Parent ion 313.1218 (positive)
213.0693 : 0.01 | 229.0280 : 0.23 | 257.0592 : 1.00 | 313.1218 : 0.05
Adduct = [M+H]+
Candidate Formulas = C12H14F2N6O2 (-0.3 ppm), C14H20N2O4S (+0.5 ppm), C22H16O2 (-1.6 ppm), C11H18F2N2O6 (+3.9 ppm), C11H18F6O3 (-4.8 ppm); 27 CHNOPSFCl formulas within 5 ppm
Formula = C14H20N2O4S
Neutral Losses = C4H8 (butene) to 257.0592
Smiles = CCOC(=O)c1nc2c(s1)CN(C(=O)OC(C)(C)C)CC2
Instrument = Orbitrap ID-X
Collision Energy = NCE 20
